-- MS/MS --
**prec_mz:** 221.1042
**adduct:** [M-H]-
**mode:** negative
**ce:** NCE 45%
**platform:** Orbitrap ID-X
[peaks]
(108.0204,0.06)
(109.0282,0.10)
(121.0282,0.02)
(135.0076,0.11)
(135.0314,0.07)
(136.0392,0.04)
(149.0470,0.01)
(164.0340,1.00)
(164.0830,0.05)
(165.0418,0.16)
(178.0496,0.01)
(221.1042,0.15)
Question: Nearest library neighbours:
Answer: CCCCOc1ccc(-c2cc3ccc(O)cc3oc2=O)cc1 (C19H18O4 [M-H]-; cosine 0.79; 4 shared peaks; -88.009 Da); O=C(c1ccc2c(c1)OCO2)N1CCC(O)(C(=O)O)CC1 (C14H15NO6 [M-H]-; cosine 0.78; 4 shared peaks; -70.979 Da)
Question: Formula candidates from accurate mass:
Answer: C10H14N4O2 (-0.9 ppm), C10H22OS2 (+1.2 ppm), C5H15ClN8 (+3.0 ppm)
Question: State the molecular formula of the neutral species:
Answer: C10H14N4O2
Question: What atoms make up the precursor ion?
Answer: C10H13N4O2-
Question: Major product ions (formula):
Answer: 165.0418 C6H5N4O2-; 164.0340 C6H4N4O2-; 136.0392 C5H4N4O-; 135.0314 C5H3N4O-; 135.0076 C5HN3O2-
Question: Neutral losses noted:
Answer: C4H8 (butene) to 165.0418
Question: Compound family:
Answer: Imidazopyrimidines / Purines and purine derivatives
Question: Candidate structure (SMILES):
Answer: CC(C)Cn1c(=O)n(C)c(=O)c2[nH]cnc21
Question: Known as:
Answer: 3-Isobutyl-1-methylxanthine
